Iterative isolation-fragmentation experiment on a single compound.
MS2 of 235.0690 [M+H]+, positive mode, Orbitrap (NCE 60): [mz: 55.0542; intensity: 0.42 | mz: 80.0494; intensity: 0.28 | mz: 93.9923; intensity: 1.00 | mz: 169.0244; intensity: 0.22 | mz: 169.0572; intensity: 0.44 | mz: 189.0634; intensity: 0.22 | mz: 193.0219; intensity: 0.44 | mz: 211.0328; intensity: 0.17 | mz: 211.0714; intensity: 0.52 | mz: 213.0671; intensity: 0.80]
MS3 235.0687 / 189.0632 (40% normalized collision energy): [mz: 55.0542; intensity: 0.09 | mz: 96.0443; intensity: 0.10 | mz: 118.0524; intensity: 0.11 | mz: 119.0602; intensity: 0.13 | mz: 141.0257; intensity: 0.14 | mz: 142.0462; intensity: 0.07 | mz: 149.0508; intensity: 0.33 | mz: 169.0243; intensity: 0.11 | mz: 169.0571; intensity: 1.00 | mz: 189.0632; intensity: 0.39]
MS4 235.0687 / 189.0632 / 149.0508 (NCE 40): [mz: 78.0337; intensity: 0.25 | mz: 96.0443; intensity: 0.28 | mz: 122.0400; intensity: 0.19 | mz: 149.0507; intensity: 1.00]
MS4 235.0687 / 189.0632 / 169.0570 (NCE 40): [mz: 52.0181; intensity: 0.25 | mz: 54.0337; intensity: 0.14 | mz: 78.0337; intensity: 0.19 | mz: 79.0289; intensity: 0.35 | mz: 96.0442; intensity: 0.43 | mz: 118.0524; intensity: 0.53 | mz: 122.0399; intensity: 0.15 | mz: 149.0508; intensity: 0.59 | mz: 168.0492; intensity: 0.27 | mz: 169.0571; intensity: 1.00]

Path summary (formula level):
C9H10F3N2O2+, minus CH2O2 gives C8H8F3N2+, minus F2H2 gives C8H6FN2+
C9H10F3N2O2+, minus CH2O2 gives C8H8F3N2+, minus FH gives C8H7F2N2+
- Elemental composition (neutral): C9H9F3N2O2
- Enter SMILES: O=C(O)c1c(C(F)(F)F)nc2n1CCCC2
